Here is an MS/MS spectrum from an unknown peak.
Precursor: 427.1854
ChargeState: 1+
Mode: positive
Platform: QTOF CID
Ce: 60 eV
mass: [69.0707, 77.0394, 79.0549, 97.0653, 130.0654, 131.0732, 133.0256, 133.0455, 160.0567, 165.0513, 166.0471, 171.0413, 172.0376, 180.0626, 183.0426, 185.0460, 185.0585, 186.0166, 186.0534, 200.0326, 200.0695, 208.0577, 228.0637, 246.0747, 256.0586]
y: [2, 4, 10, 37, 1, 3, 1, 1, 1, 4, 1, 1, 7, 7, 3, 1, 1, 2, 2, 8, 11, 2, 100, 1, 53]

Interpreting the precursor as [M+H]+ gives M = 427.1854 - 1.0073, i.e. 426.1781 Da.
159 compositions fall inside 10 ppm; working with C21H25F3N2O4 (+3.5 ppm; RDBE 9).
Product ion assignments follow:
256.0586 C12H9F3NO2+, loss of C9H17NO2
228.0637 C11H9F3NO+, loss of C10H17NO3
200.0695 C12H10NO2+, loss of C9H16F3NO2
200.0326 C9H5F3NO+, loss of C12H21NO3
97.0653 C6H9O+, loss of C15H17F3N2O3
Pretty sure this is CC1CN(C(=O)c2cc(N3CCCC3=O)cc(C(F)(F)F)c2)CC2(CCCOC2)O1 - formula checks out as C21H25F3N2O4.
Chiral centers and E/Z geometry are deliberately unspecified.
